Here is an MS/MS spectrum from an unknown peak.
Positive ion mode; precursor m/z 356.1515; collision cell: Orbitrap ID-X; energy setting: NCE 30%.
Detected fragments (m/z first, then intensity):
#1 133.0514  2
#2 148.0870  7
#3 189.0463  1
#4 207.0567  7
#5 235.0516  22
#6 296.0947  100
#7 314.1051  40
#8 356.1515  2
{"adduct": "[M+H]+", "formula": "C18H18FN5O2", "groups": "amide, benzene ring, pyrazole, aryl fluoride", "smiles": "CC(C)N(C(=O)c1nn(-c2ccc(F)cc2)ccc1=O)c1cnn(C)c1"}
